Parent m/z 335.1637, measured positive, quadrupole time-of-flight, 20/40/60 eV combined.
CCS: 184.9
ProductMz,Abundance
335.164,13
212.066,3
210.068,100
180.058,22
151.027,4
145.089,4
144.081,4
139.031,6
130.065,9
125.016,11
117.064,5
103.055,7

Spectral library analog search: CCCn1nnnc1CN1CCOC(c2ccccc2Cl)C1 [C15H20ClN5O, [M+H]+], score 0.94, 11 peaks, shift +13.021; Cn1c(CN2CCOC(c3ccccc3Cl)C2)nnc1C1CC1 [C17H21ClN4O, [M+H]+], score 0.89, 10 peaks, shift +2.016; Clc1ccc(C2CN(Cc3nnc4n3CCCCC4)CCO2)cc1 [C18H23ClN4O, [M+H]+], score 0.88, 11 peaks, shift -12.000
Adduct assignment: [M+H]+
What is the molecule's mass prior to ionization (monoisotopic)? 334.1560
Chemical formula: C17H23ClN4O
Best-matching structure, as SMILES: CC(C)Cn1ncnc1CN1CCOC(c2cccc(Cl)c2)C1
